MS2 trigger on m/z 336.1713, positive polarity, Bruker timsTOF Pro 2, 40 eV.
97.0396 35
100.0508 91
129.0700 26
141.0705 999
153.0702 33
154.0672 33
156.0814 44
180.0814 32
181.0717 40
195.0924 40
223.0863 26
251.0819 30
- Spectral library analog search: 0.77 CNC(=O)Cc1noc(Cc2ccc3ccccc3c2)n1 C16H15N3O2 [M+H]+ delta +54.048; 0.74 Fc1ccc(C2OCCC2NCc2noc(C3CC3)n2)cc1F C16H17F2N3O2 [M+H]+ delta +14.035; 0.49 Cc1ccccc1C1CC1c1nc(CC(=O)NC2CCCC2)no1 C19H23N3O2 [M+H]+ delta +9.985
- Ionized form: [M+H]+
- What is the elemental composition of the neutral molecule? C20H21N3O2
- Can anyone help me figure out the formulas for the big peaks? 251.0819 C15H11N2O2+, 195.0924 C13H11N2+, 141.0705 C11H9+, 100.0508 C3H6N3O+, 97.0396 C4H5N2O+
- Does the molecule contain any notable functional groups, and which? amide, benzene ring
- Enter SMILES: N(C(=O)Cc1noc(Cc2cccc3ccccc23)n1)C1CCCC1
- Chemical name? N-cyclopentyl-2-{5-[(naphthalen-1-yl)methyl]-1,2,4-oxadiazol-3-yl}acetamide
